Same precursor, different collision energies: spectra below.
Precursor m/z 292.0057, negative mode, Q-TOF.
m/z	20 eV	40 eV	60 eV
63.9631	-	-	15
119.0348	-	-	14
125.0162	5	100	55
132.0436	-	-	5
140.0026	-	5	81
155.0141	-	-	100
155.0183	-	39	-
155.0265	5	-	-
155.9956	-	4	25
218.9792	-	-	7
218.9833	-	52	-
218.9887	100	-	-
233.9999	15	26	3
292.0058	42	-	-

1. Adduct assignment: [M-H]-
2. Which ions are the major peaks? 233.9999 C8H9ClNO3S-; 218.9887 C8H8ClO3S-; 155.0183 C7H7O2S-; 140.0026 C2H6NO4S-; 125.0162 C7H6Cl-; 63.9631 O2S-
3. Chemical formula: C10H12ClNO5S
4. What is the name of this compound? 2-(5-chloro-4-methoxy-2-methylbenzenesulfonamido)acetic acid
5. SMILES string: COc1cc(C)c(S(=O)(=O)NCC(=O)O)cc1Cl
